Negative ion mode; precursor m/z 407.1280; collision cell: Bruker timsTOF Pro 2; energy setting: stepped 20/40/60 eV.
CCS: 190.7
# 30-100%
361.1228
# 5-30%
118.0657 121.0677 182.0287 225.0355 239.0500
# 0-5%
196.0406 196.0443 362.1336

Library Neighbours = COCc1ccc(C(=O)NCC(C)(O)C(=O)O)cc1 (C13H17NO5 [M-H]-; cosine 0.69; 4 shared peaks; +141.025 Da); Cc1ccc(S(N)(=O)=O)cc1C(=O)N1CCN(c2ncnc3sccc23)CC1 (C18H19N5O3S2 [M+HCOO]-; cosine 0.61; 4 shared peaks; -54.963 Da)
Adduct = [M+HCOO]-
Neutral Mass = 362.1300
Candidate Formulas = C18H22N2O4S (-0.6 ppm), C17H27ClO4S (-5.7 ppm), C12H20FN6O4P (+8.4 ppm); 103 CHNOPSFCl formulas within 10 ppm
Formula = C18H22N2O4S
Precursor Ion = C19H23N2O6S-
Smiles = COc1cc(CC(=O)NC(C)c2cccc(S(N)(=O)=O)c2)ccc1C
